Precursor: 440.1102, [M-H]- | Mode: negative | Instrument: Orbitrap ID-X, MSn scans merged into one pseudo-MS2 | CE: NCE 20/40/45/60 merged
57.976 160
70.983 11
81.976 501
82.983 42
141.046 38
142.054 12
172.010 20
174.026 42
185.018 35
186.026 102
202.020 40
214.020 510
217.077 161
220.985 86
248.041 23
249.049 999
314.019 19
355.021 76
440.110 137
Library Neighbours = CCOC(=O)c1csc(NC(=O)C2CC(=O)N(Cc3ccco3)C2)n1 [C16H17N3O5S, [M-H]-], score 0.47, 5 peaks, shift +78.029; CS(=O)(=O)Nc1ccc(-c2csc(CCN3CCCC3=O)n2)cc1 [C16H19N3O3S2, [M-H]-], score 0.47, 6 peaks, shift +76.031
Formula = C22H23N3O3S2
Fragments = 355.021 C17H11N2O3S2-, 220.985 C9H5N2OS2-, 214.020 C11H6N2OS-, 81.976 C3NS-, 57.976 CNS-
Neutral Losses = C5H11N (piperidine) to 355.021
Groups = amide; sulfone; thioether; benzene ring; piperidine; imidazole
Smiles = O=C(CSc1nc(-c2ccccc2)[nH]c1S(=O)(=O)c1ccccc1)N1CCCCC1
